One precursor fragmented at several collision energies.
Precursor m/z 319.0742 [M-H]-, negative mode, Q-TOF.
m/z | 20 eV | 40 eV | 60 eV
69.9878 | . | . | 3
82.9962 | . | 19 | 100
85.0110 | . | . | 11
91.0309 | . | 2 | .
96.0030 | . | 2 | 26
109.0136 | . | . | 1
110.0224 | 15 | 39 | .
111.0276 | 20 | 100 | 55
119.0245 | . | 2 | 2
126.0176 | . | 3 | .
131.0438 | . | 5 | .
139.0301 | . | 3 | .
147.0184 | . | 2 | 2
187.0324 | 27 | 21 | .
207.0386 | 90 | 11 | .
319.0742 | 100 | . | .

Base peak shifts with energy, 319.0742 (C13H14F3N2O2S-) first, then 82.9962 (C4H3S-) at the top of the ramp.
{"fragments": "207.0386 C7H6F3N2O2-; 187.0324 C7H5F2N2O2-; 111.0276 C6H7S-; 110.0224 C3H3F3N-; 82.9962 C4H3S-", "formula": "C13H15F3N2O2S", "name": "3-ethyl-N-[2-oxo-1-(2,2,2-trifluoroethyl)pyrrolidin-3-yl]thiophene-2-carboxamide", "smiles": "CCc1ccsc1C(=O)NC1CCN(CC(F)(F)F)C1=O"}
